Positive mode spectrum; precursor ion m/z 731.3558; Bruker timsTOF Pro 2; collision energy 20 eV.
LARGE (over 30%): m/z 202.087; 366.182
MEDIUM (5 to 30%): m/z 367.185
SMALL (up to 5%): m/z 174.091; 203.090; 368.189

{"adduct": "[2M+H]+", "formula": "C21H23N3O3", "fragments": "366.182 C21H24N3O3+; 202.087 C12H12NO2+", "rdbe": "12", "groups": "amide; benzene ring; pyrrolidine", "smiles": "CCNC(=O)c1ccc(NC(=O)C2CCCN2C(=O)c2ccccc2)cc1"}
